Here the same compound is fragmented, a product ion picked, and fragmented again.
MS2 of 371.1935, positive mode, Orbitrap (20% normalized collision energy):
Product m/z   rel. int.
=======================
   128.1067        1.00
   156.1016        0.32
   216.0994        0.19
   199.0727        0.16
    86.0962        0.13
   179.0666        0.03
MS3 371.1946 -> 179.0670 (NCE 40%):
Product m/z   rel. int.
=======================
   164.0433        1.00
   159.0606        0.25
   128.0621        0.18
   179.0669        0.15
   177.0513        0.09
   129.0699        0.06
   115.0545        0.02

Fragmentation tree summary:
C19H26F3N2O2+ -(C8H17FN2O2)-> C11H9F2+
Adduct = [M+H]+
Formula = C19H25F3N2O2
Smiles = FC(F)(F)c1ccc(C2CC(NC(=O)C(NC(C)=O)C(C)CC)C2)cc1
